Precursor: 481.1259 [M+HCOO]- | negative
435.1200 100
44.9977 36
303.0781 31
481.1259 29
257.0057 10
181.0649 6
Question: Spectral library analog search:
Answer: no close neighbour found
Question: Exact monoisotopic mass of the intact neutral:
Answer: 436.1289
Question: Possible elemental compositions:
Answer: C21H20ClF3N4O (-0.2 ppm), C13H22Cl2F4N8 (-0.8 ppm), C24H21F5S (-1.6 ppm), C21H22F2N2O4S (+2.0 ppm), C22H25ClO7 (-2.7 ppm); 137 CHNOPSFCl formulas within 5 ppm
Question: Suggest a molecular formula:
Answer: C22H25ClO7
Question: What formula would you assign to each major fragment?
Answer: 435.1200 C22H24ClO7-; 303.0781 C17H16ClO3-; 181.0649 C13H9O-
Question: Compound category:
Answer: Benzenoids > Benzene and substituted derivatives > Diphenylmethanes
Question: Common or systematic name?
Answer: Ertugliflozin
Question: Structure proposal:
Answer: CCOc1ccc(Cc2cc(C34OCC(CO)(O3)C(O)C(O)C4O)ccc2Cl)cc1
Question: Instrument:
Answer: Orbitrap ID-X
Question: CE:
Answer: stepped or merged NCE 15/20/60
